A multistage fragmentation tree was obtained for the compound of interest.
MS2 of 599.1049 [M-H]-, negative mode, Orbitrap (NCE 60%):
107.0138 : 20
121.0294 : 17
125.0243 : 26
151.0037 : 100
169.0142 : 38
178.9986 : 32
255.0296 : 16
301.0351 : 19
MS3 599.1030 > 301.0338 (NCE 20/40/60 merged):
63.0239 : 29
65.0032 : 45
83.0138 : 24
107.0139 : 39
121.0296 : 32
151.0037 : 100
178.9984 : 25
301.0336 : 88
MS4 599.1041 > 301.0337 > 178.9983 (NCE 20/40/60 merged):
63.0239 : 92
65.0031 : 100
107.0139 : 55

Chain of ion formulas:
C28H23O15- -(C13H14O8)-> C15H9O7- -(C7H6O2)-> C8H3O5-
Write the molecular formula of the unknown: C28H24O15. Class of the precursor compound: Flavonoid glycosides. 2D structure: CC1OC(Oc2c(-c3ccc(O)c(O)c3)oc3cc(O)cc(O)c3c2=O)C(O)C(OC(=O)c2cc(O)c(O)c(O)c2)C1O. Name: 3''-Galloylquercitrin.
